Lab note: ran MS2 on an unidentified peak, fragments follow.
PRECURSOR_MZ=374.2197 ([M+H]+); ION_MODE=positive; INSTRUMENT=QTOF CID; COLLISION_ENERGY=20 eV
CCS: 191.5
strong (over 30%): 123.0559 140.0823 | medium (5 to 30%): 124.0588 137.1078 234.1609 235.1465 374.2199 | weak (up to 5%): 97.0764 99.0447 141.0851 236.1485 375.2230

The [M+H]+ assignment implies a neutral mass of 374.2197 - 1.0073 = 373.2124 Da.
Mass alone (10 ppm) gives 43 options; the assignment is C19H27N5O3, error +2.8 ppm, RDBE 9.
Going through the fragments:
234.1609 C13H20N3O+, loss of C6H8N2O2
140.0823 C6H10N3O+, loss of C13H18N2O2
137.1078 C8H13N2+, loss of C11H15N3O3
123.0559 C6H7N2O+, loss of C13H21N3O2
The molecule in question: 1,5-dimethyl-N-{1-[5-(oxolan-3-yl)-1,2,4-oxadiazol-3-yl]cycloheptyl}-1H-pyrazole-4-carboxamide (C19H27N5O3), SMILES Cc1c(C(=O)NC2(c3noc(C4CCOC4)n3)CCCCCC2)cnn1C.
